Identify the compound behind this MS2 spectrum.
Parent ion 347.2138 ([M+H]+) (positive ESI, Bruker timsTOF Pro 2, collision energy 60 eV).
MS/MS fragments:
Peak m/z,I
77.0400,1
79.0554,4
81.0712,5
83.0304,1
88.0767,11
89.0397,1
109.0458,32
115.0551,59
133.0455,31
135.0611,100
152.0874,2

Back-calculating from [M+H]+, 347.2138 - 1.0073 yields a neutral mass of 346.2065 Da.
Note: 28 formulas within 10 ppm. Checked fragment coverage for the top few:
C13H27FN8S +0.5 ppm, 64%
C20H27FN2O2 +2.5 ppm, 100%
C20H30N2OS -3.9 ppm, 86%
C15H25F3N6 -8.0 ppm, 64%
C25H27F -9.1 ppm, 95%
Second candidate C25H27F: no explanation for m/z 88.0767. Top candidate C20H27FN2O2: C4H10NO+.
best_formula=C20H27FN2O2 ppm_error=+2.5 rdbe=8
Product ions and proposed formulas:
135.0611 C9H8F+, loss of C11H20N2O2
133.0455 C9H6F+, loss of C11H22N2O2
109.0458 C7H6F+, loss of C13H22N2O2; fluorobenzyl
88.0767 C4H10NO+, loss of C16H18FNO
81.0712 C6H9+, loss of C14H19FN2O2
It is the C20H27FN2O2 compound drawn as O=C(NCC1(N2CCOCC2)CCCC1)C1(c2ccc(F)cc2)CC1.
